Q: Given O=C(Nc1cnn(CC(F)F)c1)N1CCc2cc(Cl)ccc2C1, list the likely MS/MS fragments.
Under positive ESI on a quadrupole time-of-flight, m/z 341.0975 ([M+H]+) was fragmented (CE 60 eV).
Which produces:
+++ (over 30%): 103.0549	115.0552	116.0630	139.0324	140.0503	141.0582	159.0684	176.0269
++ (5 to 30%): 77.0390 [C6H5+]	92.0313	117.0585	130.0659	132.0809 [C9H10N+]	133.0890	151.0313 [C9H8Cl+]
CCS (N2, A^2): 182.4
